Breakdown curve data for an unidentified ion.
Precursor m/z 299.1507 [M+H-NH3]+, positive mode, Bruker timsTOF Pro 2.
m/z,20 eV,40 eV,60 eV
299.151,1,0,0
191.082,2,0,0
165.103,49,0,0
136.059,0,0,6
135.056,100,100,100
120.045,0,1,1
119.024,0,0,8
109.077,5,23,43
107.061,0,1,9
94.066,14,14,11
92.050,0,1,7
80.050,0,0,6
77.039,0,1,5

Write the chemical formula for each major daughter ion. 165.103 C9H13N2O+, 135.056 C7H7N2O+, 109.077 C6H9N2+, 94.066 C6H8N+
What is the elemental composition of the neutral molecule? C16H21N5O2
SMILES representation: COc1ccc(CN2CC(C(N)=O)C(c3cnn(C)c3)C2)cn1
